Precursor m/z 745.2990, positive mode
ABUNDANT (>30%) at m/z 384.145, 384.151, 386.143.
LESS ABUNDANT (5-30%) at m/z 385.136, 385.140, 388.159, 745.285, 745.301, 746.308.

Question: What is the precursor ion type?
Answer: [2M+Na]+
Question: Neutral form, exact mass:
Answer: 361.1557
Question: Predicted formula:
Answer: C19H24ClN3O2
Question: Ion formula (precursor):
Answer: C38H48Cl2N6NaO4+
Question: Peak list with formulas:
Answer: 384.145 C19H24ClN3NaO2+
Question: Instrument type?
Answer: Bruker timsTOF Pro 2
Question: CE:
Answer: 20 eV
Question: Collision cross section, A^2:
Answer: 278.3
